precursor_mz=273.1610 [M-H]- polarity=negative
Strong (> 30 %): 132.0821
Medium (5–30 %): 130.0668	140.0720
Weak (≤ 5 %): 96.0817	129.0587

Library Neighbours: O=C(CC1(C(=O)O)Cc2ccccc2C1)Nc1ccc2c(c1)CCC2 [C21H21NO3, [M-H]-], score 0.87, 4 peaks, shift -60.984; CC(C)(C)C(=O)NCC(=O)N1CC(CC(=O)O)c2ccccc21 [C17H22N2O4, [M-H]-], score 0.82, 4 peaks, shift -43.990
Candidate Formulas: C16H22N2O2 (+0.5 ppm), C9H22N8S (-2.0 ppm), C14H27O3P (-5.5 ppm); 9 CHNOPSFCl formulas within 10 ppm
Formula: C16H22N2O2
Fragments: 140.0720 C7H10NO2-; 132.0821 C9H10N-; 130.0668 C9H8N-
Groups: amide; benzene ring
Smiles: CC(C)(C)C(=O)NCC(=O)Nc1ccc2c(c1)CCC2
Instrument: Bruker timsTOF Pro 2
Collision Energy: 40 eV
Ccs: 177.9
